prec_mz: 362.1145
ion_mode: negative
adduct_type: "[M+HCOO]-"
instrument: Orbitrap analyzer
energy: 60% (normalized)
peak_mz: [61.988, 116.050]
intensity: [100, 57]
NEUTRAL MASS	317.1164
CANDIDATE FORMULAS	C19H15N3O2 (-0.4 ppm), C11H25ClNO5P (+1.3 ppm), C10H21ClFN3O5 (+2.9 ppm), C16H16FN3O3 (-4.0 ppm); 26 CHNOPSFCl formulas within 5 ppm
FORMULA	C19H15N3O2
